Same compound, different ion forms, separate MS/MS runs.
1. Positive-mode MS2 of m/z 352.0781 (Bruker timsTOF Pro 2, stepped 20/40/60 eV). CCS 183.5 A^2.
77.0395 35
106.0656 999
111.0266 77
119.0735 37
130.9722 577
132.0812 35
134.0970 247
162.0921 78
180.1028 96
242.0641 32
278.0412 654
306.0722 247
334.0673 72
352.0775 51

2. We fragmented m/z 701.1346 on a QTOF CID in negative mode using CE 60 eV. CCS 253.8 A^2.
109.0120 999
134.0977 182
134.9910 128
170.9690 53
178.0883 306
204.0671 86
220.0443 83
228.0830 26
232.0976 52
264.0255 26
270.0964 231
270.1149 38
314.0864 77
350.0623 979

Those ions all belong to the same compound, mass 351.0708 from 352.0781 as [M+H]+, 351.0709 from 701.1346 as [2M-H]-.
1. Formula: C17H18ClNO3S
2. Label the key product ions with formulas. from the [2M-H]- precursor, 350.0623 C17H17ClNO3S-, 270.0964 C16H16NOS-, 178.0883 C10H12NO2-, 134.0977 C9H12N-, 109.0120 C6H5S-
3. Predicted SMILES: CC(Cc1ccc(NC(=O)CCc2ccc(Cl)s2)cc1)C(=O)O
